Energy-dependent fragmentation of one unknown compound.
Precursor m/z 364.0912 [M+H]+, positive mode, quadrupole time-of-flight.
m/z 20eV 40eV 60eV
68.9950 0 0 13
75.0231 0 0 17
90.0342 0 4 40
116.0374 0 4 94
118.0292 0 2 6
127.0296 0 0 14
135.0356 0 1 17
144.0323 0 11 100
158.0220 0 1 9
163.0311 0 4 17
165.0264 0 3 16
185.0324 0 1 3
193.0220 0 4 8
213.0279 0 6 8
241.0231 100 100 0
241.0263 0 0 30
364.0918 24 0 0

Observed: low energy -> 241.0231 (C10H4F3N2O2+) base peak; high energy -> 144.0323 (C8H4N2O+) base peak.
Key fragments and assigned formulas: 241.0231 C10H4F3N2O2+, 165.0264 C8H3F2N2+, 144.0323 C8H4N2O+, 127.0296 C8H3N2+, 116.0374 C7H4N2+, 90.0342 C6H4N+, 75.0231 C6H3+, 68.9950 CF3+
Based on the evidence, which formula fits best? C17H12F3N3O3
In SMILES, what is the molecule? Cc1ccc(O)c(NC(=O)c2ccc(-c3noc(C(F)(F)F)n3)cc2)c1
